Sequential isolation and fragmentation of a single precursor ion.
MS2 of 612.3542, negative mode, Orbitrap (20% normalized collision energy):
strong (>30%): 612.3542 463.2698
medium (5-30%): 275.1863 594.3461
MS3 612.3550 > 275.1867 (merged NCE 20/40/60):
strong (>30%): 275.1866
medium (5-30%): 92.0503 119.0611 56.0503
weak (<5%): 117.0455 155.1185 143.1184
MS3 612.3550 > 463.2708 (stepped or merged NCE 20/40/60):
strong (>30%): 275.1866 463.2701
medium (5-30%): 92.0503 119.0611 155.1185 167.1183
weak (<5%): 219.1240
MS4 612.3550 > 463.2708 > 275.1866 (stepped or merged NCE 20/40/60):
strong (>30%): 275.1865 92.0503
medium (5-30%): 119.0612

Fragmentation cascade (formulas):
C36H46N5O4- -(C21H23NO3)-> C15H23N4O-
C36H46N5O4- -(C9H11NO)-> C27H35N4O3- -(C12H12O2)-> C15H23N4O-
adduct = [M-H]-
formula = C36H47N5O4
smiles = CC(C)(C)NC(=O)C1CN(Cc2cccnc2)CCN1CC(O)CC(Cc1ccccc1)C(=O)NC1c2ccccc2CC1O
name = indinavir
